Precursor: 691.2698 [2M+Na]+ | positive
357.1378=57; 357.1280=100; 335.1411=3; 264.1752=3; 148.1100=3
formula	C17H17F3N4
rdbe	10
smiles	c1(C(F)(F)F)ccc2nnc(CNCc3cc(C)cc(C)c3)n2c1
instrument	Bruker timsTOF Pro 2
collision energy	40 eV
ccs	255.1
